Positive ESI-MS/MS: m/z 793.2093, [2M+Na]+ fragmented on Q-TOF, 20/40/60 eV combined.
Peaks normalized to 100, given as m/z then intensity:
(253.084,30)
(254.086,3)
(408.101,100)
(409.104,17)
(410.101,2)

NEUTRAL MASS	385.1096
FORMULA	C19H19N3O4S
SMILES	O=C(Oc1cc(N)n(S(=O)(=O)c2ccc(C)cc2)n1)c1cccc(C)c1C
NAME	5-amino-1-(4-methylbenzenesulfonyl)-1H-pyrazol-3-yl 2,3-dimethylbenzoate
